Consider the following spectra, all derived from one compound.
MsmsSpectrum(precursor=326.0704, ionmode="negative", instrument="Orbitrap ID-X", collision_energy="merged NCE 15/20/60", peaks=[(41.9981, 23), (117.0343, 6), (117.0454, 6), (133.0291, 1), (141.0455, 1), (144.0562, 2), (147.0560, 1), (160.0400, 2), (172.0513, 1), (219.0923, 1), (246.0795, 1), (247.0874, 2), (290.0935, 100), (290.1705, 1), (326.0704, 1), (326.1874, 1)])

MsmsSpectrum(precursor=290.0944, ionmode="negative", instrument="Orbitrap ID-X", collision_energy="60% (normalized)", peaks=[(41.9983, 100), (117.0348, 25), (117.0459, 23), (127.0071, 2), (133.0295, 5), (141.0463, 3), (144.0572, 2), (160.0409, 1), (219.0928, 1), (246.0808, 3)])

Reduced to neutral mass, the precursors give 291.1010 from 326.0704 as [M+Cl]-; 291.1017 from 290.0944 as [M-H]-.
{"formula": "C17H13N3O2", "fragments": "from the [M-H]- precursor, 117.0459 C7H5N2-; 117.0348 C8H5O-; 41.9983 CNO-", "smiles": "O=C(NCc1nc2ccccc2[nH]1)c1coc2ccccc12"}
